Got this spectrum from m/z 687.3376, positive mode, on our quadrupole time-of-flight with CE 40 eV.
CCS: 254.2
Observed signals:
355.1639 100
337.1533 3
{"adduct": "[2M+Na]+", "neutral_mass": "332.1736", "formula": "C18H24N2O4", "fragments": "355.1639 C18H24N2NaO4+"}
